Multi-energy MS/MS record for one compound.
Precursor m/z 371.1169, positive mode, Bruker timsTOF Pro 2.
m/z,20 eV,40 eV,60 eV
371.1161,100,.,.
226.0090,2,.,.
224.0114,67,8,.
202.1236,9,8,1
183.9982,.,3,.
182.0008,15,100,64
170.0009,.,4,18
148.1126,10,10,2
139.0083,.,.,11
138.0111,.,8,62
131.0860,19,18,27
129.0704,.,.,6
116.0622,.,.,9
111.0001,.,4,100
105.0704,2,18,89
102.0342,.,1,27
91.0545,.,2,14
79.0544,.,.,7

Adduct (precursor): [M+H]+. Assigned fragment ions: 224.0114 C10H7ClNO3+; 182.0008 C8H5ClNO2+; 170.0009 C7H5ClNO2+; 148.1126 C10H14N+; 138.0111 C7H5ClN+; 131.0860 C10H11+; 105.0704 C8H9+; 102.0342 C7H4N+. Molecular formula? C20H19ClN2O3. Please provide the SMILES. O=C(CCn1c(=O)oc2cc(Cl)ccc21)N1CCCc2ccccc2C1. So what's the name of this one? 6-chloro-3-[3-oxo-3-(2,3,4,5-tetrahydro-1H-2-benzazepin-2-yl)propyl]-2,3-dihydro-1,3-benzoxazol-2-one.
